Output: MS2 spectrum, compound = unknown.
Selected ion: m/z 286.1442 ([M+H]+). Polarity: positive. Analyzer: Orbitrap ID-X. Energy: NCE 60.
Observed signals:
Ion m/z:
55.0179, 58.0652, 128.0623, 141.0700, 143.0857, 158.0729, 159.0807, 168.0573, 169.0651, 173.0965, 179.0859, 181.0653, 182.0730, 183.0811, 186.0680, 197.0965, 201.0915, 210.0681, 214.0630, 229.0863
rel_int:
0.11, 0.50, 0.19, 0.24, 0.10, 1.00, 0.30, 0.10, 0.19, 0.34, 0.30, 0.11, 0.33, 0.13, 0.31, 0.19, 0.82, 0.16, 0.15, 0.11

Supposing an [M+H]+ ion, M works out to 286.1442 - 1.0073 = 285.1369 Da.
Exam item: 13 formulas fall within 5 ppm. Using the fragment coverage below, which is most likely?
C8H21FN5O3P +1.1 ppm, 63%
C17H19NO3 +1.5 ppm, 100%
C7H17F2N7O3 +2.9 ppm, 65%
Looks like C17H19NO3 is the answer: fragments fit, +1.5 ppm, RDBE 9.
Top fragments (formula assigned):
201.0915 C13H13O2+, loss of C4H7NO
186.0680 C12H10O2+, loss of C5H10NO
182.0730 C13H10O+, loss of C4H10NO2
179.0859 C14H11+, loss of C3H9NO3
173.0965 C12H13O+, loss of C5H7NO2
159.0807 C11H11O+, loss of C6H9NO2
158.0729 C11H10O+, loss of C6H10NO2
141.0700 C11H9+, loss of C6H11NO3
58.0652 C3H8N+, loss of C14H12O3
Classification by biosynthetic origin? Alkaloids; Tyrosine alkaloids
The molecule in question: Galanthaminone (C17H19NO3), SMILES O1c2c(OC)ccc3c2C2(C=CC(=O)CC12)CCN(C)C3.
